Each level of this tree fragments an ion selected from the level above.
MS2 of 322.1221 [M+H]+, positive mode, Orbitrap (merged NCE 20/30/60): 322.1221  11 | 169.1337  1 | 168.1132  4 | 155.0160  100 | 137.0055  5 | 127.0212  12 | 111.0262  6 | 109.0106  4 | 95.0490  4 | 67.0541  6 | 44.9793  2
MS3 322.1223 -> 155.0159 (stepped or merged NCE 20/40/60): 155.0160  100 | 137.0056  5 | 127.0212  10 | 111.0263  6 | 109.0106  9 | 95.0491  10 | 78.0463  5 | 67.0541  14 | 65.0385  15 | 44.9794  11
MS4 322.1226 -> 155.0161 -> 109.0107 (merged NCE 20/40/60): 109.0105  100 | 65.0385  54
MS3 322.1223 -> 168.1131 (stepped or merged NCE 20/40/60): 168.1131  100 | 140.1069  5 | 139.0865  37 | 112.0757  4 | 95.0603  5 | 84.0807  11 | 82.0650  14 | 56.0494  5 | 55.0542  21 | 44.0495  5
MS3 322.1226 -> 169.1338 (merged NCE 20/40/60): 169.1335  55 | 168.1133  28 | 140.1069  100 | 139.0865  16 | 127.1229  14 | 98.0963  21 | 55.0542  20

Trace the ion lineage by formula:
C15H20N3O3S+ -(C8H13N3O)-> C7H7O2S+ -(CH2O2)-> C6H5S+
C15H20N3O3S+ -(C7H6O2S)-> C8H14N3O+
Formula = C15H19N3O3S
Smiles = Cc1noc(C2CCCN(Cc3cc(C(=O)O)sc3C)C2)n1
Name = 5-methyl-4-{[3-(3-methyl-1,2,4-oxadiazol-5-yl)piperidin-1-yl]methyl}thiophene-2-carboxylic acid
